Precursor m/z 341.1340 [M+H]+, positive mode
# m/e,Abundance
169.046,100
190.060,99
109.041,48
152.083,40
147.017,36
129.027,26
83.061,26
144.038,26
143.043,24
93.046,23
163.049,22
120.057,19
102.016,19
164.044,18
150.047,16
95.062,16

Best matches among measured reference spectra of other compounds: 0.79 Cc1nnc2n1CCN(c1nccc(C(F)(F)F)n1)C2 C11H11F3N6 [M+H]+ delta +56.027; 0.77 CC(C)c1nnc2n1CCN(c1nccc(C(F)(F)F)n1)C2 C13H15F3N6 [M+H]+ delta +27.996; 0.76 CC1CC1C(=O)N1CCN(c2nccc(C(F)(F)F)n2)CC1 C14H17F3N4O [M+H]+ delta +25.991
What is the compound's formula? C14H15F3N6O
Can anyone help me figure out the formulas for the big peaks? 190.060 C7H7F3N3+; 164.044 C5H5F3N3+; 152.083 C7H10N3O+; 147.017 C5H2F3N2+; 109.041 C5H5N2O+; 83.061 C4H7N2+
Name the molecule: 4-methoxy-2-{4-[4-(trifluoromethyl)pyrimidin-2-yl]piperazin-1-yl}pyrimidine
Which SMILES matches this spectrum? COc1ccnc(N2CCN(c3nccc(C(F)(F)F)n3)CC2)n1
MS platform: Bruker timsTOF Pro 2
Which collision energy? 60 eV
CCS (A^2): 177.0
